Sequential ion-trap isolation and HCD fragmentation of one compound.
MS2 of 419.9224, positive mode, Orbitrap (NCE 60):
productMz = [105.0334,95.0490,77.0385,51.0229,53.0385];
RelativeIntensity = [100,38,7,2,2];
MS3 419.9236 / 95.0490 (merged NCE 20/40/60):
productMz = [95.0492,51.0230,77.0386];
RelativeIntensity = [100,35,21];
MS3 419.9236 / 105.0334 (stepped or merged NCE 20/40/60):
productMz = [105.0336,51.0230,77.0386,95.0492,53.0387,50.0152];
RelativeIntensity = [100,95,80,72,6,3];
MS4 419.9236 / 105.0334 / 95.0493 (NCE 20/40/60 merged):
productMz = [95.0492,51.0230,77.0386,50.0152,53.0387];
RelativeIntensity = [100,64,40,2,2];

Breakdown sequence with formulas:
C17H12Br2NO2+, minus C11H5Br2NO gives C6H7O+
C17H12Br2NO2+, minus C10H7Br2NO gives C7H5O+
1. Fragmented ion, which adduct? [M+H]+
2. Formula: C17H11Br2NO2
3. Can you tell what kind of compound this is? Quinolines and derivatives / Haloquinolines
4. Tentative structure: Cc1ccc2c(Br)cc(Br)c(OC(=O)c3ccccc3)c2n1
5. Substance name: Broxaldine
